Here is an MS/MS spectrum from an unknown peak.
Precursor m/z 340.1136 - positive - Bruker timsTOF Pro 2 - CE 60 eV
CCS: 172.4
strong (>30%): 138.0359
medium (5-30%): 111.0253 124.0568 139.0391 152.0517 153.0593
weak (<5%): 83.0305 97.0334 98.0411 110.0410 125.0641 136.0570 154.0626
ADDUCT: [M+H]+
NEUTRAL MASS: 339.1053
PRECURSOR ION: C15H19FN3O3S+
FRAGMENTS: 152.0517 C8H7FNO+, 138.0359 C7H5FNO+, 124.0568 C7H7FN+
FORMULA: C15H18FN3O3S
RDBE: 8
GROUPS: aniline nitrogen; sulfonamide; benzene ring; imidazole; aryl fluoride
SMILES: CC(C)Cn1cnc(S(=O)(=O)N2CCOc3ccc(F)cc32)c1
